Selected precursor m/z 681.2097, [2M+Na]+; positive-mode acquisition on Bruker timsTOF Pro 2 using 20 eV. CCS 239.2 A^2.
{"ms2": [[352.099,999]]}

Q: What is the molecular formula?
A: C15H20FNO4S
